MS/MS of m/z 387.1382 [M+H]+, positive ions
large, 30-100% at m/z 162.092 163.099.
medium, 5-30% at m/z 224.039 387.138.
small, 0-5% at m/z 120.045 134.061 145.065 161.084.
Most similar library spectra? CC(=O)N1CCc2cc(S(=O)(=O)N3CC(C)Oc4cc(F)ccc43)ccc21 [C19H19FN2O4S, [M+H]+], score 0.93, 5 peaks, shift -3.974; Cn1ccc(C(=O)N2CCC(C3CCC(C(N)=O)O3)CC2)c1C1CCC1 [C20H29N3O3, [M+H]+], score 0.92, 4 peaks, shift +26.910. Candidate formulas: C20H22N2O4S (+2.3 ppm), C19H27ClO4S (-2.4 ppm), C22H23ClO4 (+6.3 ppm), C15H27ClO9 (-8.9 ppm); 140 CHNOPSFCl formulas within 10 ppm. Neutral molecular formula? C20H22N2O4S. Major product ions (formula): 224.039 C10H10NO3S+; 163.099 C10H13NO+; 162.092 C10H12NO+; 161.084 C10H11NO+; 134.061 C8H8NO+. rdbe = 11. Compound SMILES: c12ccc(S(=O)(=O)N3CC(CC)Oc4ccccc43)cc1CCN2C(C)=O. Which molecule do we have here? 1-{5-[(2-ethyl-3,4-dihydro-2H-1,4-benzoxazin-4-yl)sulfonyl]-2,3-dihydro-1H-indol-1-yl}ethan-1-one. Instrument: Bruker timsTOF Pro 2. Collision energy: 20 eV. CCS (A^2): 270.9.
